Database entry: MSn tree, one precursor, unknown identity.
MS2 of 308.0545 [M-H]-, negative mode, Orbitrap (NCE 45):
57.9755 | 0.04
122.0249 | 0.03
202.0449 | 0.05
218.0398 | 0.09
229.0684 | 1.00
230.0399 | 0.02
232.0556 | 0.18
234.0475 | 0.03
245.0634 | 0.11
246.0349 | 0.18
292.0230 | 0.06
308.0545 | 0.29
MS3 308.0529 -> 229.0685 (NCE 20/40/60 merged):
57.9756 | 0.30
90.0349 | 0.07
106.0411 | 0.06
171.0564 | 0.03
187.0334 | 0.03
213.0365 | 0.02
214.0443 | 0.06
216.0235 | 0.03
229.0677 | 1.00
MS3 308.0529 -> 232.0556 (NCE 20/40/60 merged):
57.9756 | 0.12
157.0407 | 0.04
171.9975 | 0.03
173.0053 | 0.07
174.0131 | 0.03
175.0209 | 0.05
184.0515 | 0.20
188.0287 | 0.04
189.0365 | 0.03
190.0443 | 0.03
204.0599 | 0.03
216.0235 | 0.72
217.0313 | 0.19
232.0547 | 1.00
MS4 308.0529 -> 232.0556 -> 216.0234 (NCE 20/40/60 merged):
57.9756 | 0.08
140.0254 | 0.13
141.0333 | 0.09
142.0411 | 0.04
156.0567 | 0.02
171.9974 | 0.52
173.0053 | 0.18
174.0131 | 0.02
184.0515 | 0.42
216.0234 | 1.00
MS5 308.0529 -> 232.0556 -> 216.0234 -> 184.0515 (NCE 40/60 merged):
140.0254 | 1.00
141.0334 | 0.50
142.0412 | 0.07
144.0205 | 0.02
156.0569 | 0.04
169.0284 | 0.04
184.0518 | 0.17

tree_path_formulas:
C13H14N3O2S2- -(CH3O2S)-> C12H11N3S-
C13H14N3O2S2- -(C2H4OS)-> C11H10N3OS- -(CH4)-> C10H6N3OS- -(S)-> C10H6N3O-
- Which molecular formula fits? C13H15N3O2S2
- Compound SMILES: CSc1ncc(C)c(Nc2ccc(S(C)(=O)=O)cc2)n1
